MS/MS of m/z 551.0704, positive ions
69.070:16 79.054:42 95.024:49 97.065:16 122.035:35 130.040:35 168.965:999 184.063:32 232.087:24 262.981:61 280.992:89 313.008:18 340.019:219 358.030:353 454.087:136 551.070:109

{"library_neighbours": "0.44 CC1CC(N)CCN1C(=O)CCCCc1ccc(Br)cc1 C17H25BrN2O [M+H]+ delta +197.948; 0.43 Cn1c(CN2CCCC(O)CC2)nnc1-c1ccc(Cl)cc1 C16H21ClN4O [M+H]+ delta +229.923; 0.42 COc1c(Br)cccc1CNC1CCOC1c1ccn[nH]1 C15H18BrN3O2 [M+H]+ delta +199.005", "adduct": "[M+H]+", "neutral_mass": "550.0634", "formula": "C21H23BrN6O5S", "fragments": "454.087 C21H21BrN5O2+, 358.030 C15H13BrN5O+, 340.019 C15H11BrN5+, 262.981 C11H8BrN2O+, 168.965 C7H6Br+, 130.040 C7H4N3+, 95.024 C4H3N2O+, 79.054 C6H7+", "rdbe": "13", "smiles": "NS(=O)(=O)OCC1CC(Nc2ncncc2C(=O)c2ccn(Cc3cccc(Br)c3)n2)CC1O", "instrument": "Orbitrap ID-X", "collision_energy": "merged NCE 20/45/60"}
